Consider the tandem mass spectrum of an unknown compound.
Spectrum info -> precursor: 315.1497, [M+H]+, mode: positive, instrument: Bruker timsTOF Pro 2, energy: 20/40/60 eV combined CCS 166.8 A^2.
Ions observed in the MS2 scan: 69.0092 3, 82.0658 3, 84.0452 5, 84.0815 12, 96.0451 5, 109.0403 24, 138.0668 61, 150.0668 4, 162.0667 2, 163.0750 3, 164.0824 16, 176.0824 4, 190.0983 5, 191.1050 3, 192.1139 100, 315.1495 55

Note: [M+H]+ assumed; M = 315.1497 - 1.0073 = 314.1424 Da.
Taking C13H22N4O3S from the 40 candidates at 10 ppm (+3.7 ppm error, RDBE 5).
Fragments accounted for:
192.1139 C10H14N3O+, loss of C3H9NO2S
164.0824 C8H10N3O+, loss of C5H13NO2S
138.0668 C6H8N3O+, loss of C7H15NO2S
109.0403 C5H5N2O+, loss of C8H18N2O2S
84.0815 C5H10N+, loss of C8H13N3O3S; tetrahydropyridinium (piperidine type)
Match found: C13H22N4O3S / CCS(=O)(=O)N(C)C1CCN(c2nc(C)cc(=O)[nH]2)CC1
